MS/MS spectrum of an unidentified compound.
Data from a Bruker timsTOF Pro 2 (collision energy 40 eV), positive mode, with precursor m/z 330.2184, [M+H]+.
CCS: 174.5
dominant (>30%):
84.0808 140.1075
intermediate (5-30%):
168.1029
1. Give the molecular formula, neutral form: C19H27N3O2
2. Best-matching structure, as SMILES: CCC(=O)N1CCCCC1C(=O)N1CCN(C)c2ccccc2C1
3. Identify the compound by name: 1-[2-(1-methyl-2,3,4,5-tetrahydro-1H-1,4-benzodiazepine-4-carbonyl)piperidin-1-yl]propan-1-one
